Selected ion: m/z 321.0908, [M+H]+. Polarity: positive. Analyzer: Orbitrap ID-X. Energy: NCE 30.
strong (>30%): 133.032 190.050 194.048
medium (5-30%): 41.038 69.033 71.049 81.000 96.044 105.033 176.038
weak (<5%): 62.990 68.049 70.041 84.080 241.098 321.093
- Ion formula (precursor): C15H17N2O4S+
- Which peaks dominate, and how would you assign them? 176.038 C6H10NO3S+, 133.032 C5H9O2S+, 96.044 C5H6NO+, 81.000 CH5O2S+, 69.033 C4H5O+
- Interpret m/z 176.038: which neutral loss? C9H7NO
- Identify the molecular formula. C15H16N2O4S
- Rings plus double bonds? 9
- Canonical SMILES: c1ccc(-c2cc(C(=O)N3CCC(S(C)(=O)=O)C3)no2)cc1
